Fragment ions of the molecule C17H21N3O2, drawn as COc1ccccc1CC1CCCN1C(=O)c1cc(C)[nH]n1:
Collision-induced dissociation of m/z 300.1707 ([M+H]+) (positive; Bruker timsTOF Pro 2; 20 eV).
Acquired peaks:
High (30-100%): [109.040 / 121.065 / 138.067 / 300.171]
Mid (5-30%): [126.067 / 175.112 / 192.114 / 192.139]
Collision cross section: 167.6
